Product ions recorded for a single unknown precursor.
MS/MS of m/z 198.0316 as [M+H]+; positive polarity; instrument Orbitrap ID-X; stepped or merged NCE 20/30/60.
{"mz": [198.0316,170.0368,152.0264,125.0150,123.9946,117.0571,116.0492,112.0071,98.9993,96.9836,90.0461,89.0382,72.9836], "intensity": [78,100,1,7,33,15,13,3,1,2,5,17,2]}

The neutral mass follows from [M+H]+ as 198.0316 - 1.0073 = 197.0243 Da.
Mass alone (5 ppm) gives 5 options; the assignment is C9H8ClNO2, error -0.2 ppm, RDBE 6.
Assign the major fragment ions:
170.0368 C8H9ClNO+, loss of carbon monoxide (CO)
123.9946 C6H3ClN+, loss of C3H6O2
117.0571 C8H7N+, loss of CH2ClO2
116.0492 C8H6N+, loss of CH3ClO2
Matched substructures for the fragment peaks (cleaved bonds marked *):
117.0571 *c1cc(C2CC2)c(*)cn1
116.0492 *c1cc(C2CC2)c(*)cn1
Best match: O=C(O)c1cc(C2CC2)c(Cl)cn1 [C9H8ClNO2]
